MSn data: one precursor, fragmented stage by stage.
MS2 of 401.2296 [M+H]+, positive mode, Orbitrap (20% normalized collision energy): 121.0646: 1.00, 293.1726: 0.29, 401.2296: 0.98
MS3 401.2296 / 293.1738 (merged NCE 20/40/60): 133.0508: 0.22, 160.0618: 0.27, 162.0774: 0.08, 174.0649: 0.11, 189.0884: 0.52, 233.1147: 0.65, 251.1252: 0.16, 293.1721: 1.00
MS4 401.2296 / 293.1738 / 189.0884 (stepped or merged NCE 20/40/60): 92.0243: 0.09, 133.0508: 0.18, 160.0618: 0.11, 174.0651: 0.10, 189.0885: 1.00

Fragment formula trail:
C20H29N6O3+, minus C7H8O gives C13H21N6O2+, minus C5H12O2 gives C8H9N6+
{"formula": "C20H28N6O3", "smiles": "COc1ccc(CNc2nc(N(CCO)CCO)nc3c2ncn3C(C)C)cc1"}
